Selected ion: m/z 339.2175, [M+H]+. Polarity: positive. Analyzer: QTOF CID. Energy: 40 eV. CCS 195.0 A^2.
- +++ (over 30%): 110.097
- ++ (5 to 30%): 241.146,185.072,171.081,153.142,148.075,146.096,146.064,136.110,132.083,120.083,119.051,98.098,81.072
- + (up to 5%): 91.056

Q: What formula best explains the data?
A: C20H26N4O
Q: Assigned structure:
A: CN1CCCC12CCN(C(=O)c1ccc(Cn3ccnc3)cc1)CC2
